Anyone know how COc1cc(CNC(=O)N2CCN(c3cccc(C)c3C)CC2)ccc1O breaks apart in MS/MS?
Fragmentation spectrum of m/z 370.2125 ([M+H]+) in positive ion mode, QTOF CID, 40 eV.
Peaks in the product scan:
mz 122.037 intens 4
mz 133.089 intens 11
mz 137.060 intens 41
mz 146.097 intens 5
mz 148.112 intens 40
mz 189.139 intens 6
mz 191.155 intens 100
mz 217.135 intens 18
CCS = 186.1
